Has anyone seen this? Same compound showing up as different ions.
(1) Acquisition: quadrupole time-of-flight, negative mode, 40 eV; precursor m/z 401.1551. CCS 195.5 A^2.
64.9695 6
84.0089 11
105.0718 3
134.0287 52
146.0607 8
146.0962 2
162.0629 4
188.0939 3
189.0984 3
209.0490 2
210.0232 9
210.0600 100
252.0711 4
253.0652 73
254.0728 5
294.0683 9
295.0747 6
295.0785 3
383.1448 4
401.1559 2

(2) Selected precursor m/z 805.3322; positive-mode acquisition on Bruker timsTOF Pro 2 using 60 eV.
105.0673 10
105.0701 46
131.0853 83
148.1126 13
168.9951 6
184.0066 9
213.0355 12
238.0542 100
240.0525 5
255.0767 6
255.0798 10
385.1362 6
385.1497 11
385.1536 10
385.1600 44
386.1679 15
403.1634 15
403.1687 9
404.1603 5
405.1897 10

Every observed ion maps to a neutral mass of 402.1624 from 401.1551 as [M-H]-; 402.1625 from 805.3322 as [2M+H]+.
Write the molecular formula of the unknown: C21H26N2O4S. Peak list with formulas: from the [M-H]- precursor, 253.0652 C11H13N2O3S-; 210.0600 C10H12NO2S-; 210.0232 C9H8NO3S-; 134.0287 C4H8NO2S-; 84.0089 C3H2NO2-. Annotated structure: C(CO)(Cc1ccccc1C)NC(=O)c1cccc(S(=O)(=O)NCC2CC2)c1. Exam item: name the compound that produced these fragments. 3-[(cyclopropylmethyl)sulfamoyl]-N-[1-hydroxy-3-(2-methylphenyl)propan-2-yl]benzamide.
